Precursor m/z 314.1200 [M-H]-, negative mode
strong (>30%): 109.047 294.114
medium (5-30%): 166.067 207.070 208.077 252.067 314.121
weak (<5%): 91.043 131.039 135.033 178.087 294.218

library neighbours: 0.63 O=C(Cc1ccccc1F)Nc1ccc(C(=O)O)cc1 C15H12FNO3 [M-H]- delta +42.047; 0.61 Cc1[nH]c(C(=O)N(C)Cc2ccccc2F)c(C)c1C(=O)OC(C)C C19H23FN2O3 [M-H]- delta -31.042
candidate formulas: C18H18FNO3 (+0.6 ppm), C13H22ClN5S (-3.7 ppm), C10H19F2N3O6 (+9.8 ppm); 43 CHNOPSFCl formulas within 10 ppm
formula: C18H18FNO3
precursor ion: C18H17FNO3-
fragments: 294.114 C18H16NO3-, 252.067 C15H10NO3-, 109.047 C7H6F-
smiles: CC(C)OC(=O)c1ccc(NC(=O)Cc2ccccc2F)cc1
instrument: Bruker timsTOF Pro 2
collision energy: 20/40/60 eV combined
ccs: 183.9
